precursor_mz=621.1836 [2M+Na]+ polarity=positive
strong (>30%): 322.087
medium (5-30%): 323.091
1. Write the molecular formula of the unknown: C14H15F2NO4
2. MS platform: Bruker timsTOF Pro 2
3. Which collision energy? 20/40/60 eV combined
4. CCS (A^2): 224.4
